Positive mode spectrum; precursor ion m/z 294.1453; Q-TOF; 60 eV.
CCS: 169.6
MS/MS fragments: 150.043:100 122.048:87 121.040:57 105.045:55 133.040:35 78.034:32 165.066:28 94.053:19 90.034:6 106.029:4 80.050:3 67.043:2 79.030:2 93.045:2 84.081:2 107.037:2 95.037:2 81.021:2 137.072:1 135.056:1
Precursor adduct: [M+H]+
MONOISOTOPIC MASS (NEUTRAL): 293.1376
Which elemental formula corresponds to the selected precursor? C14H20N3O4+
Key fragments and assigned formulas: 150.043 C7H6N2O2+; 133.040 C7H5N2O+; 122.048 C6H6N2O+; 121.040 C6H5N2O+; 105.045 C6H5N2+
Calculated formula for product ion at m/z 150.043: C7H6N2O2+
Going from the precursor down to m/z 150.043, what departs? C7H14NO2
What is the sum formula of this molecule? C14H19N3O4
In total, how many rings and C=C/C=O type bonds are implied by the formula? 7
Moieties: carboxylic acid, methoxy, urea, pyridine, pyrrolidine
Deduced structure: COc1ccc(NC(=O)N2CCC(C)(C(=O)O)C2)c(C)n1
